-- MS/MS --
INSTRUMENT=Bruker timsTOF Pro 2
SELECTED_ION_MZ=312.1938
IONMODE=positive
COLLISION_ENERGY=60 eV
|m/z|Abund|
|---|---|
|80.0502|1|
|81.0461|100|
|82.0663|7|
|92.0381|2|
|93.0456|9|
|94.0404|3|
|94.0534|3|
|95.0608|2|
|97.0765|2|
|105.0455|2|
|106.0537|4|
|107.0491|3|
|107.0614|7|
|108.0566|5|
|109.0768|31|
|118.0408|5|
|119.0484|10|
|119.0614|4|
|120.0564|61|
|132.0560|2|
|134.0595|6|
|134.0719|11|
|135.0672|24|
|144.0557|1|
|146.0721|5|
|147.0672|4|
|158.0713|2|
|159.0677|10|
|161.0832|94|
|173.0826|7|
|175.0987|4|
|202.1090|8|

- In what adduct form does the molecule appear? [M+H]+
- MONOISOTOPIC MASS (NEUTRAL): 311.1858
- Parent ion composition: C16H22N7+
- List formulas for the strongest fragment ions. 161.0832 C8H9N4+, 159.0677 C8H7N4+, 135.0672 C6H7N4+, 134.0719 C7H8N3+, 120.0564 C6H6N3+, 119.0484 C6H5N3+, 109.0768 C6H9N2+, 81.0461 C4H5N2+
- What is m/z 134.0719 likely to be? C7H8N3+
- Identify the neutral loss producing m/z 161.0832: C8H13N3
- What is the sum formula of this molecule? C16H21N7
- Hydrogen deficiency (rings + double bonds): 10
- Which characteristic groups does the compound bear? tertiary amine, aniline nitrogen, pyrrolidine, imidazole, pyrazole
- Elucidated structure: CCn1nccc1CN1CCC(Nc2ccc3nccn3n2)C1
